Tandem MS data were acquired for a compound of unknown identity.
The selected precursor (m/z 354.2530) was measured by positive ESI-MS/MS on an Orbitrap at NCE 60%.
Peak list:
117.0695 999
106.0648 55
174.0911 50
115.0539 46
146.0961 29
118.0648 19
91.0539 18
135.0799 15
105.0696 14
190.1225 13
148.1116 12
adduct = [M+H]+
formula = C22H31N3O
smiles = CN(C(=O)NCC1(N)C2CC3CC(C2)CC1C3)C1Cc2ccccc2C1
